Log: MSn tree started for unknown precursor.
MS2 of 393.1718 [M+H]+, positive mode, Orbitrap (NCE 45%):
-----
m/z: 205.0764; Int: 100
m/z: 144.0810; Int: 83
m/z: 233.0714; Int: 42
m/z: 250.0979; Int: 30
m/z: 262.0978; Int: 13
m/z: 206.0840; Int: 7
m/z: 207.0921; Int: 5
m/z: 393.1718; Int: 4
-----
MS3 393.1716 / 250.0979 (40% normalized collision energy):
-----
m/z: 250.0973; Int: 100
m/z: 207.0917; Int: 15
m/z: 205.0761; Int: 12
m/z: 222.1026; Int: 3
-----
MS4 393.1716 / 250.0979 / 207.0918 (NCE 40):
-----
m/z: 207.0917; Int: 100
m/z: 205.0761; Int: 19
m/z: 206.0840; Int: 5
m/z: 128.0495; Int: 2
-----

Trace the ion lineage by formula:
C25H21N4O+, minus C10H9N gives C15H12N3O+, minus CHNO gives C14H11N2+
Formula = C25H20N4O
Class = Quinolines and derivatives / Quinoline carboxamides
Smiles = O=C(NCCc1c[nH]c2ccccc12)c1cc(-c2ccccn2)nc2ccccc12
